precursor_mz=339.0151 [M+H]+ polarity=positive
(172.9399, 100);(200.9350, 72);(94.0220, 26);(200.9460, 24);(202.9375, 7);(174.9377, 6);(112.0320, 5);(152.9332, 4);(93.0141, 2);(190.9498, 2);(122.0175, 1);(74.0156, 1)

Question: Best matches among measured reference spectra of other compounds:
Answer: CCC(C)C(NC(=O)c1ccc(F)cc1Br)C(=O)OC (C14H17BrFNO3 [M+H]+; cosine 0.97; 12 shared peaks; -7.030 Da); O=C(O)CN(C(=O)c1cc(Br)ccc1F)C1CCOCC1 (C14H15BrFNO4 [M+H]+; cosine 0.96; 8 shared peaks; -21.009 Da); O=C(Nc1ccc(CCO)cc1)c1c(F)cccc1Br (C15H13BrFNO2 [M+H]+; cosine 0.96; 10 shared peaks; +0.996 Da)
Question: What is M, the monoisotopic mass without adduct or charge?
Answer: 338.0066
Question: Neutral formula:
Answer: C14H12BrFN2O2
Question: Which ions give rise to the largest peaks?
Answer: 200.9350 C7H3BrFO+, 172.9399 C6H3BrF+, 152.9332 C6H2Br+, 94.0220 C6H3F+
Question: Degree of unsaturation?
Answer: 9
Question: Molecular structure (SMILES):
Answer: COc1ncc(C)cc1NC(=O)c1ccc(F)cc1Br
Question: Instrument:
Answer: Bruker timsTOF Pro 2
Question: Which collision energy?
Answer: 60 eV
Question: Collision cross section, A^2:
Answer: 168.9
